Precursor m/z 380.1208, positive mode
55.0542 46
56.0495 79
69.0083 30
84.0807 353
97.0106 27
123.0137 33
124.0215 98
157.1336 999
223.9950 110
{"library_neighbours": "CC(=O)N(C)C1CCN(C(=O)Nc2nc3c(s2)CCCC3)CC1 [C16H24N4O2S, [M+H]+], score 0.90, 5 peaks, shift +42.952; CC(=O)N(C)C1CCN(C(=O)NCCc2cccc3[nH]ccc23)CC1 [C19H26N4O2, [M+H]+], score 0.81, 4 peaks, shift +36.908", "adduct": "[M+H]+", "formula": "C16H21N5O2S2", "diagnostic_ions": "84.0807 = tetrahydropyridinium (piperidine type)", "rdbe": "9", "smiles": "CC(=O)N(C)C1CCN(C(=O)Nc2nc(-c3sccc3C)ns2)CC1", "instrument": "Orbitrap ID-X", "collision_energy": "stepped or merged NCE 15/20/60"}
